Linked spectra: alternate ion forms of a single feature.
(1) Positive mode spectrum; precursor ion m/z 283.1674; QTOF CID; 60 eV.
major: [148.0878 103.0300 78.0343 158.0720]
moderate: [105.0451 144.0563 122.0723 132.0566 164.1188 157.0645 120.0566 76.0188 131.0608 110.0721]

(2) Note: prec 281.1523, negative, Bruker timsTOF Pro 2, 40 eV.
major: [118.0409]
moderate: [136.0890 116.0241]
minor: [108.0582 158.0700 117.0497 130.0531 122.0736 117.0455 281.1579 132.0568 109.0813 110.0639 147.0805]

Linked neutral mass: 282.1601 from 283.1674 as [M+H]+, 282.1596 from 281.1523 as [M-H]-
Formula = C15H18N6
Fragments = from the [M-H]- precursor, 136.0890 C7H10N3-, 118.0409 C6H4N3-, 116.0241 C6H2N3-, 108.0582 C5H6N3-
Smiles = CC(C)c1nnc2n1CC(Nc1ncccc1C#N)CC2
Name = 2-{[3-(propan-2-yl)-5H,6H,7H,8H-[1,2,4]triazolo[4,3-a]pyridin-6-yl]amino}pyridine-3-carbonitrile
